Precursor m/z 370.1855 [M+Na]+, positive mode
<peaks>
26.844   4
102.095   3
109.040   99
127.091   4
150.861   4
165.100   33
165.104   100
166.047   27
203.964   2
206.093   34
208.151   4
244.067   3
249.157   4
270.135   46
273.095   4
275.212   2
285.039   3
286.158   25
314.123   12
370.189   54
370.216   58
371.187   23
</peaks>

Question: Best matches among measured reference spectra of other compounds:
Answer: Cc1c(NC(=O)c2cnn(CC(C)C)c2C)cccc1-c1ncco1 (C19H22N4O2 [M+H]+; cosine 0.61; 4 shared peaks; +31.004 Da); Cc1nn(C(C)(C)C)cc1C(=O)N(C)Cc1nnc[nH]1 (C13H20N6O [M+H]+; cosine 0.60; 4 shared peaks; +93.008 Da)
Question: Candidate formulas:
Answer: C17H25N5O3 (+1.6 ppm), C13H29F3N3O2P (+3.8 ppm), C12H26ClN9O (+4.0 ppm); 23 CHNOPSFCl formulas within 10 ppm
Question: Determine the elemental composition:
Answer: C17H25N5O3
Question: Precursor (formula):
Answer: C17H25N5NaO3+
Question: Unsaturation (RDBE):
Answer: 8
Question: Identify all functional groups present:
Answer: amide, methoxy, pyrrolidine, pyrazole
Question: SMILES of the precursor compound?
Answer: COC1CC(c2nc(C)no2)N(C(=O)c2cc(C)n(C(C)(C)C)n2)C1
Question: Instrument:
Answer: Bruker timsTOF Pro 2
Question: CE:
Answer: 40 eV
Question: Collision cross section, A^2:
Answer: 194.6
